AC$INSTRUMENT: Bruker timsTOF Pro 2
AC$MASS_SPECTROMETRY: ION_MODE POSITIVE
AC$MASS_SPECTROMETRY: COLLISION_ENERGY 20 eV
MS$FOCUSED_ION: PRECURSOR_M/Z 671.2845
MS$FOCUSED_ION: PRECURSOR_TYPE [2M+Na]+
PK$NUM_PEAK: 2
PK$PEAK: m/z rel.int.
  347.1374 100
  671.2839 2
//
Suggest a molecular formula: C19H20N2O3. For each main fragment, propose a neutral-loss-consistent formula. 347.1374 C19H20N2NaO3+. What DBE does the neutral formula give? 11.
